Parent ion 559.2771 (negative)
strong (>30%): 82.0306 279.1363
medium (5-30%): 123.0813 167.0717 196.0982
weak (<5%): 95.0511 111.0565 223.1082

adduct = [2M-H]-
formula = C14H20N2O4
precursor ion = C28H39N4O8-
fragments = 279.1363 C14H19N2O4-; 196.0982 C10H14NO3-; 82.0306 C4H4NO-
smiles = Cc1conc1CNC(=O)CC1CCC(C(=O)O)CC1
instrument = Bruker timsTOF Pro 2
collision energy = 60 eV
ccs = 230.7
